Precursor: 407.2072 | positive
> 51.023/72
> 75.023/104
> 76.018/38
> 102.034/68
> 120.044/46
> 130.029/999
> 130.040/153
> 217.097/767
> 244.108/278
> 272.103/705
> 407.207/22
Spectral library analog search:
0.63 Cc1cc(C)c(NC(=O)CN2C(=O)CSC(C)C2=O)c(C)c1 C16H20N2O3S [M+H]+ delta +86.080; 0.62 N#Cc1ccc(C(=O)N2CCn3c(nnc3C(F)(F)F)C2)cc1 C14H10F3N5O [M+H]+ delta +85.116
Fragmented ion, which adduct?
[M+H]+
Exact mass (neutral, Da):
406.2005
Which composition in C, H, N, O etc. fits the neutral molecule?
C23H26N4O3
Which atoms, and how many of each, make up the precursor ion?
C23H27N4O3+
Putative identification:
N-(2-ETHYL-6-METHYLPHENYL)-2-[4-(MORPHOLIN-4-YL)-1-OXO-1,2-DIHYDROPHTHALAZIN-2-YL]ACETAMIDE
Top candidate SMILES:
CCc1cccc(C)c1NC(=O)Cn1nc(N2CCOCC2)c2ccccc2c1=O
Instrument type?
Orbitrap ID-X, MSn scans merged into one pseudo-MS2
Collision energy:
merged NCE 15/20/40/60
